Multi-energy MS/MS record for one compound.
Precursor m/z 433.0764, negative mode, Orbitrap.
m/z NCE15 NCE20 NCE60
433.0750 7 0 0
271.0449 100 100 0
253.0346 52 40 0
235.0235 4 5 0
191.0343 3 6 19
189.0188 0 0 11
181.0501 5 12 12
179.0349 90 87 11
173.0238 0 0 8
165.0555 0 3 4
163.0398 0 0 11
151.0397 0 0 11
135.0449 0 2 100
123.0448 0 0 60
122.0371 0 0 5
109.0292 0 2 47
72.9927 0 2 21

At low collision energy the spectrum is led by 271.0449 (C11H11O8-); at high energy, 135.0449 (C8H7O2-) takes over.
Question: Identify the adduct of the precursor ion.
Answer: [M-H]-
Question: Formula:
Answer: C20H18O11
Question: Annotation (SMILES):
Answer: O=C(C=Cc1ccc(O)c(O)c1)OC(C(=O)O)C(O)(Cc1ccc(O)c(O)c1)C(=O)O
Question: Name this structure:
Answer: Fukinolic acid
